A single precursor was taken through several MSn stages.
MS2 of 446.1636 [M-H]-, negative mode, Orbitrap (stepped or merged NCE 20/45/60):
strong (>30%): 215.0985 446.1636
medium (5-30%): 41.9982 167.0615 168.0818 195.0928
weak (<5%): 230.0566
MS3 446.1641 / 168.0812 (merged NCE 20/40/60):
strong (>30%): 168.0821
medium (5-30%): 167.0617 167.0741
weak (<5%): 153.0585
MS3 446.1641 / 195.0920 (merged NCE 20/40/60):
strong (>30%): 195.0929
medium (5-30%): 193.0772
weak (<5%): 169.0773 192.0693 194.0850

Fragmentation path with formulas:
C24H21FN5O3-, minus C11H10FN3O3 gives C13H11N2-
Q: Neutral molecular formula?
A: C24H22FN5O3
Q: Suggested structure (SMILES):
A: Cc1ccc(-n2nc(C(=O)Nc3cccc(C4(C)NC(=O)NC4=O)c3)c3c2CCC3)c(F)c1
